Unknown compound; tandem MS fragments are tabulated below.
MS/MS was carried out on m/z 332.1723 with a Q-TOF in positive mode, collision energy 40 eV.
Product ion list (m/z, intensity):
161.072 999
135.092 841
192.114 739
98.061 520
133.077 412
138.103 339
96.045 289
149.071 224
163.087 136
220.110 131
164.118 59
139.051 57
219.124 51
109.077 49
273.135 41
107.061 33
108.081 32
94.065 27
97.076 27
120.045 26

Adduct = [M+H]+
Formula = C16H21N5O3
Smiles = Cc1cc(CNC(=O)C2CC(=O)N(C)C2c2cnn(C)c2C)on1
